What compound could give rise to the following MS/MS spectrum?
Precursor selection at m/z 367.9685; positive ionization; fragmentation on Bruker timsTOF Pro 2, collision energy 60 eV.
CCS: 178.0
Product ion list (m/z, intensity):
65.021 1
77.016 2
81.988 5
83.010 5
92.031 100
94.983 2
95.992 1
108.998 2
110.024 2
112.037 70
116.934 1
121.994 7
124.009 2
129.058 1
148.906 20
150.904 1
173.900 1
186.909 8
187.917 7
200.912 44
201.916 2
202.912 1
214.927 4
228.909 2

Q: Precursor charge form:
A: [M+H]+
Q: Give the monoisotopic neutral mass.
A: 366.9602
Q: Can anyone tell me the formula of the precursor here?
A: C11H10BrF3N3OS+
Q: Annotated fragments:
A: 214.927 C6H4BrN2S+, 112.037 C3H5F3N+, 92.031 C3H4F2N+, 83.010 C2H2F3+
Q: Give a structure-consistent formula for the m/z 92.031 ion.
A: C3H4F2N+
Q: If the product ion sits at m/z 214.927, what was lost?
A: C5H6F3NO
Q: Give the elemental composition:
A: C11H9BrF3N3OS
Q: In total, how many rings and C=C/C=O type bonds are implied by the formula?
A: 7
Q: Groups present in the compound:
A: tertiary amine; thiophene; trifluoromethyl; aryl bromide
Q: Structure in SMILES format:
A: FC(F)(F)CN1CC(c2nc(-c3cc(Br)cs3)no2)C1
